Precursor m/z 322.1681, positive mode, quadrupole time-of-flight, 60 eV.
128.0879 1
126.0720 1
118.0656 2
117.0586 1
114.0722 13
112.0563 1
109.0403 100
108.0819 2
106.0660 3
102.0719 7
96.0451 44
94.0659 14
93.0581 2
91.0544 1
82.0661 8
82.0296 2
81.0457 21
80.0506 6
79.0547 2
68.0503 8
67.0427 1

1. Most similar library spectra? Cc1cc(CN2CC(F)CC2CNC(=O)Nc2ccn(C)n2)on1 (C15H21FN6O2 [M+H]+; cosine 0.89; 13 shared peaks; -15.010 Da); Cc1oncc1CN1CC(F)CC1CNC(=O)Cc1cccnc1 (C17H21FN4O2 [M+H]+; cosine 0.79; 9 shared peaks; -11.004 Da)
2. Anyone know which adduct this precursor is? [M+H]+
3. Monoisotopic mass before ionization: 321.1601
4. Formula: C15H20FN5O2
5. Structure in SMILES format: Cc1cc(CN2CC(F)CC2CNC(=O)c2c[nH]c(C)n2)on1
